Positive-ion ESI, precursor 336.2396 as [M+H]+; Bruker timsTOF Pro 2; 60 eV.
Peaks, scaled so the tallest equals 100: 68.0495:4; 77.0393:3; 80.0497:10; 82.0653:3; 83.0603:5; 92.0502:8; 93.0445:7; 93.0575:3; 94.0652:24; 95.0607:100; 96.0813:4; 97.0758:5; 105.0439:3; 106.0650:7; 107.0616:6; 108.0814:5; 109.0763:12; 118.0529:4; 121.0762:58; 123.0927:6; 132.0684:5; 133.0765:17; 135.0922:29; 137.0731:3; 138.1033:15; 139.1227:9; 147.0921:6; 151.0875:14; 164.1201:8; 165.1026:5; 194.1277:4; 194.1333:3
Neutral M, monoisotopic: 335.2321
Which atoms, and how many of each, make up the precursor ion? C17H30N5O2+
Determine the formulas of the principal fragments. 151.0875 C8H11N2O+; 138.1033 C7H12N3+; 135.0922 C8H11N2+; 133.0765 C8H9N2+; 121.0762 C7H9N2+; 109.0763 C6H9N2+; 95.0607 C5H7N2+; 94.0652 C6H8N+
Give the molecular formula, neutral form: C17H29N5O2
RDBE: 6
Functional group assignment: amide; alcohol; tertiary amine; piperazine; pyrrolidine; pyrazole
Structure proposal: CN1CCN(C(=O)CCN2CC(CO)C(c3cnn(C)c3)C2)CC1
